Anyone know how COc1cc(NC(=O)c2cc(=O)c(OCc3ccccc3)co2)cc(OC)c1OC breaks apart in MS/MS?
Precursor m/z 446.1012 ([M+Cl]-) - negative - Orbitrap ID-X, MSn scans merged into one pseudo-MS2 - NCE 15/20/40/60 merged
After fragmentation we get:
m=82.0055 h=225, m=110.0007 h=310, m=145.0659 h=28, m=173.0607 h=44, m=201.0556 h=999, m=246.0036 h=22, m=261.0268 h=22, m=289.0218 h=35, m=319.0694 h=153, m=395.1009 h=86, m=410.1245 h=499
